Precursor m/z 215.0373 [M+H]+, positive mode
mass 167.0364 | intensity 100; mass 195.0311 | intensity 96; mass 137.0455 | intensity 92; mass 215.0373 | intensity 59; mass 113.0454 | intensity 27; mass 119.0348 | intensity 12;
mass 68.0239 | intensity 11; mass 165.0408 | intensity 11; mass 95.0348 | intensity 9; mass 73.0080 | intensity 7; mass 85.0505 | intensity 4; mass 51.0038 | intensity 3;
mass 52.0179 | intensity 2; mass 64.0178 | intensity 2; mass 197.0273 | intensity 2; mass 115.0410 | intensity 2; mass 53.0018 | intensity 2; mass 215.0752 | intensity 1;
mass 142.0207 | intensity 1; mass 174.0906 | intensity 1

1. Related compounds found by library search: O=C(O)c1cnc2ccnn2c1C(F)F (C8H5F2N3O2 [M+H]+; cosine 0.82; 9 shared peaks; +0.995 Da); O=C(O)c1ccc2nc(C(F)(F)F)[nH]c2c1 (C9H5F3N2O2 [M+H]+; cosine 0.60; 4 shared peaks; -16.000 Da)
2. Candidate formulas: C7H4F2N4O2 (-1.0 ppm), C7H12F2OS2 (+1.2 ppm), C8H8FN2O2P (-3.4 ppm), C10H3FN4O (+4.4 ppm); 7 CHNOPSFCl formulas within 5 ppm
3. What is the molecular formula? C7H4F2N4O2
4. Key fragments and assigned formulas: 195.0311 C7H4FN4O2+, 167.0364 C6H4FN4O+, 165.0408 C6H5N4O2+, 137.0455 C5H5N4O+, 119.0348 C5H3N4+
5. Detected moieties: carboxylic acid, pyrimidine
6. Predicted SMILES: O=C(O)c1cnc2ncnn2c1C(F)F
7. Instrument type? Orbitrap ID-X
8. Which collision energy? merged NCE 20/30/60
